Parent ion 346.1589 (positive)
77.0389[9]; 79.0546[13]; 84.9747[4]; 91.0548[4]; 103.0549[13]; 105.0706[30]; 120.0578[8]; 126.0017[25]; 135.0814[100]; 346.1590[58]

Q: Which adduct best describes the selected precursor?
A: [M+H]+
Q: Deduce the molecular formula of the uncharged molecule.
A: C18H23N3O2S
Q: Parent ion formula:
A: C18H24N3O2S+
Q: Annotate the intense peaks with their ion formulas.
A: 135.0814 C9H11O+, 126.0017 C5H4NOS+, 105.0706 C8H9+, 103.0549 C8H7+, 91.0548 C7H7+, 79.0546 C6H7+, 77.0389 C6H5+
Q: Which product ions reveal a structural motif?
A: 91.0548 = benzyl/tropylium; 77.0389 = phenyl
Q: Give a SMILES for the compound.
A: COc1ccc(CCN2CCN(C(=O)c3csnc3C)CC2)cc1
Q: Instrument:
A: Bruker timsTOF Pro 2
Q: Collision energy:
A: stepped 20/40/60 eV
Q: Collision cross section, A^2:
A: 186.4
